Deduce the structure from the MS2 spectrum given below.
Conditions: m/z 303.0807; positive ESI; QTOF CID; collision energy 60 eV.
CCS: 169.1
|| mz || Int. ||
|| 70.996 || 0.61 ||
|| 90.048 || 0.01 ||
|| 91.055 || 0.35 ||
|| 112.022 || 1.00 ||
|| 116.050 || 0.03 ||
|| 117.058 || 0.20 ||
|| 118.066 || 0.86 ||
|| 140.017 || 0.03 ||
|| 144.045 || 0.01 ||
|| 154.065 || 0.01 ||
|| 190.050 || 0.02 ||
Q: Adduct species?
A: [M+H]+
Q: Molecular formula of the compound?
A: C15H14N2O3S
Q: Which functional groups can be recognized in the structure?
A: carboxylic acid; amide; benzene ring; thiazole
Q: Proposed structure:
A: Cc1nc(CC(=O)N2CC(C(=O)O)c3ccccc32)cs1
